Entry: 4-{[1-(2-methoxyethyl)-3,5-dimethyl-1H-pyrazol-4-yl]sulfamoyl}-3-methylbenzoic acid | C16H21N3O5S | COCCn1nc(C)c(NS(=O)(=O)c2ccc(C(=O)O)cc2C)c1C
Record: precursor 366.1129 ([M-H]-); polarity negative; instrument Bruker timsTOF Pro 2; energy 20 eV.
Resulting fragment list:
#m/z  Relative intensity  annotation
366.114  100  C16H20N3O5S-
155.017  52  C7H7O2S-
322.124  43  C15H20N3O3S-
290.098  13  C14H16N3O2S-
154.009  10  C5H4N3OS-
134.037  4
197.999  3
Collision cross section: 179.4
